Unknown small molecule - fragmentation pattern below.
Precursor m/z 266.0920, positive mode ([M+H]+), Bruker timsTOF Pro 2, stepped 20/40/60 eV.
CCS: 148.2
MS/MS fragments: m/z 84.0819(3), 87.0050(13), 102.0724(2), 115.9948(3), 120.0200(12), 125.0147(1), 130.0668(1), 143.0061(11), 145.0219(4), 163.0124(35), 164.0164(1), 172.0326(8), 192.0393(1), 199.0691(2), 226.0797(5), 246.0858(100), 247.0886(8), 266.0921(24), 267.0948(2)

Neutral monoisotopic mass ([M+H]+): 266.0920 - 1.0073 = 265.0847 Da
formula_candidates=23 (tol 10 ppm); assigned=C10H11F4N3O; error=+3.4 ppm; rdbe=5
Interpretation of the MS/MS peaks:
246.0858 C10H11F3N3O+, loss of hydrogen fluoride (FH)
226.0797 C10H10F2N3O+, loss of F2H2
172.0326 C6H4F2N3O+, loss of C4H8F2
163.0124 C5H2F3N2O+, loss of C5H10FN
145.0219 C5H3F2N2O+, loss of C5H9F2N
143.0061 C5HF2N2O+, loss of C5H11F2N
120.0200 C5H2N3O+, loss of C5H10F4
Conclusion: 4-fluoro-1-[4-(trifluoromethyl)-1H-pyrazole-5-carbonyl]piperidine, C10H11F4N3O, O=C(c1[nH]ncc1C(F)(F)F)N1CCC(F)CC1.
